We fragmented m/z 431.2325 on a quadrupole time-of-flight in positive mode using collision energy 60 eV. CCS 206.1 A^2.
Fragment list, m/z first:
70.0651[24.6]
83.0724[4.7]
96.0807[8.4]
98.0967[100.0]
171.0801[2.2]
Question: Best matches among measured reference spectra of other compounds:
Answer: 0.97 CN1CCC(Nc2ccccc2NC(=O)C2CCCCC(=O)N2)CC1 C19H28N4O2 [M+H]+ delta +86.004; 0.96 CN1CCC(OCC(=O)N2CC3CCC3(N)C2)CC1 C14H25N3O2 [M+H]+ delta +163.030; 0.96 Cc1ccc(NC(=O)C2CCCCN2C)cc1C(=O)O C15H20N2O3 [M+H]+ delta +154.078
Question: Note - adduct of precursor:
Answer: [M+H]+
Question: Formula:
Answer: C22H31ClN6O
Question: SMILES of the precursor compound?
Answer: Cc1cc(C)n(-c2ccc(Cl)c(C(=O)N(C)C3CCN(C4CCN(C)CC4)C3)n2)n1
